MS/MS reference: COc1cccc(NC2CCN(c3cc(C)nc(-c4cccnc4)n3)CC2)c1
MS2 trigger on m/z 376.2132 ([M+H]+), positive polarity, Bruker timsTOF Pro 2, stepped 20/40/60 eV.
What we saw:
│ peak_mz │ RA │ assignment │
│ 376.214 │ 100 │ C22H26N5O+ │
│ 253.145 │ 38 │ C15H17N4+ │
│ 239.129 │ 4 │ C14H15N4+ │
│ 225.114 │ 15 │ C13H13N4+ │
│ 213.113 │ 3 │ C12H13N4+ │
│ 212.107 │ 5 │  │
│ 211.098 │ 7 │ C12H11N4+ │
│ 199.098 │ 64 │ C11H11N4+ │
│ 198.103 │ 3 │ C12H12N3+ │
│ 186.094 │ 2 │ C12H12NO+ │
│ 185.093 │ 3 │  │
│ 172.087 │ 10 │ C10H10N3+ │
│ 171.079 │ 10 │  │
│ 170.072 │ 14 │ C10H8N3+ │
│ 105.045 │ 5 │ C6H5N2+ │
